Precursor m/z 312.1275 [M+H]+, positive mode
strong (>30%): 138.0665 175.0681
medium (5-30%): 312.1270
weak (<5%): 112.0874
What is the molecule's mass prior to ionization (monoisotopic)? 311.1194. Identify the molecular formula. C13H15F2N5O2. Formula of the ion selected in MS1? C13H16F2N5O2+. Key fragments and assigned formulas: 175.0681 C7H9F2N2O+, 138.0665 C6H8N3O+. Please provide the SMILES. Cc1n[nH]c(C)c1NC(=O)Nc1cccc(OCC(F)F)n1. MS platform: Bruker timsTOF Pro 2. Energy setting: 20 eV. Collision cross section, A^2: 168.8.
